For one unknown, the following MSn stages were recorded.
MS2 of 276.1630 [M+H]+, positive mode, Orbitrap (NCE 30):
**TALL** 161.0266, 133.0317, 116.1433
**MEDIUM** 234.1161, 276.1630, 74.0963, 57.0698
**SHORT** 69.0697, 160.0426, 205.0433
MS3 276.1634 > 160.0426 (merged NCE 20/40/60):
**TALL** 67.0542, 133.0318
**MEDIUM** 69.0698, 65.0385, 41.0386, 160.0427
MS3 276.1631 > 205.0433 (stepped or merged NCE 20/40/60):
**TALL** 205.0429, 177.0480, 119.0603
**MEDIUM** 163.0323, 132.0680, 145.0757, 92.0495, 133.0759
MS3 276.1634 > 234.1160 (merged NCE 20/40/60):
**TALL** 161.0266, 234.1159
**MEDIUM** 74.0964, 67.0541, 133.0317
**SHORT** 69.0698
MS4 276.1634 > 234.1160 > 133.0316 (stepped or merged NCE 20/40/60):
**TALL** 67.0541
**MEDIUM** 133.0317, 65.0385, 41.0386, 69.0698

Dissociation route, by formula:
C13H26NO3S+ -(C7H16O)-> C6H10NO2S+
C13H26NO3S+ -(C3H6)-> C10H20NO3S+ -(C5H11NO)-> C5H9O2S+
Suggest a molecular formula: C13H25NO3S
Identify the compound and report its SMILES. C(C)(C)N(CC(C)C)C(=O)C1CCS(=O)(=O)CC1
